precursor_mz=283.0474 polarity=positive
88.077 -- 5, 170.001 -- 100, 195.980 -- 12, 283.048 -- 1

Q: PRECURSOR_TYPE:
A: [M+H]+
Q: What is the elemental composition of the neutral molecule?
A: C8H9F3N4O2S
Q: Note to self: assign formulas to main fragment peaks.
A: 195.980 C4HF3N3OS+; 88.077 C4H10NO+
Q: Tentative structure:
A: O=C(Nc1nnc(C(F)(F)F)s1)NC1CC(O)C1
Q: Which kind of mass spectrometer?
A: Bruker timsTOF Pro 2
Q: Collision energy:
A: 20 eV
Q: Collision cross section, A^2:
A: 153.7
